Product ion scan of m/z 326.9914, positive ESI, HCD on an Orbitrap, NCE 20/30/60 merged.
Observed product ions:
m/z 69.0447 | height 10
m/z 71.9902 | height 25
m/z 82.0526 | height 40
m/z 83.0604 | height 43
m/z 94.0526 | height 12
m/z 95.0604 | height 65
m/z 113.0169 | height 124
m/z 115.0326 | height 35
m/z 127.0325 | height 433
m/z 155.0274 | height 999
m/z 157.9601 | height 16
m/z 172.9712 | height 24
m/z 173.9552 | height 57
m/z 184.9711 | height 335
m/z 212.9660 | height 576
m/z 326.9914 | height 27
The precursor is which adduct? [M+H]+. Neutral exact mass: 325.9837. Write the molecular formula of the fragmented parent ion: C11H12BrN4OS+. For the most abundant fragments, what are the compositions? 212.9660 C7H6BrN2O+; 184.9711 C6H6BrN2+; 155.0274 C6H7N2OS+; 127.0325 C5H7N2S+; 113.0169 C4H5N2S+; 95.0604 C5H7N2+; 83.0604 C4H7N2+; 82.0526 C4H6N2+. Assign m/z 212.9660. C7H6BrN2O+. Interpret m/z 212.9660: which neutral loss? C4H6N2S. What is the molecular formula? C11H11BrN4OS. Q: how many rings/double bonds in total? 8. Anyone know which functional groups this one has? amide; thioether; pyridine; imidazole; aryl bromide. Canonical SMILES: Cn1ccnc1SCC(=O)Nc1ccc(Br)cn1.
